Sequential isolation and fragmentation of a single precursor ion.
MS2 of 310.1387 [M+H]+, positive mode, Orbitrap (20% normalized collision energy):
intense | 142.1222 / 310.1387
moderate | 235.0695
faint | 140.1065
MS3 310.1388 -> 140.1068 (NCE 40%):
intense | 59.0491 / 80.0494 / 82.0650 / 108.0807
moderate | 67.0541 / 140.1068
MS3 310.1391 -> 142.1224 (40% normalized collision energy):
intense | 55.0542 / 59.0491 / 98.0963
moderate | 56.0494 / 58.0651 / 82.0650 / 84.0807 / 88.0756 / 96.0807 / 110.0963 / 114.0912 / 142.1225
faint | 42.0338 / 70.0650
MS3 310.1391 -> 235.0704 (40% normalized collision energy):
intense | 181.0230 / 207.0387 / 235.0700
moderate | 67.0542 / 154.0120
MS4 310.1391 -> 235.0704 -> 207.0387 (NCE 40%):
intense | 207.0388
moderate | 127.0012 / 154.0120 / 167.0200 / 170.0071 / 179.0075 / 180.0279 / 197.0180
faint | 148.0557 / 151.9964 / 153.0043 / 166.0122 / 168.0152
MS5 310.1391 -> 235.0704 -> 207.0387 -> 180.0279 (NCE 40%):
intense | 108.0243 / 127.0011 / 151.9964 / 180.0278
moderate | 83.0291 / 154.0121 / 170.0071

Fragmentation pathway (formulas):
C15H21FN3OS+ -(C7H7FN2S)-> C8H14NO+
C15H21FN3OS+ -(C7H5FN2S)-> C8H16NO+
C15H21FN3OS+ -(C3H9NO)-> C12H12FN2S+ -(C2H4)-> C10H8FN2S+ -(CHN)-> C9H7FNS+
1. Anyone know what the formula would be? C15H20FN3OS
2. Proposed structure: COCCN1CCC(Nc2nc3cccc(F)c3s2)CC1
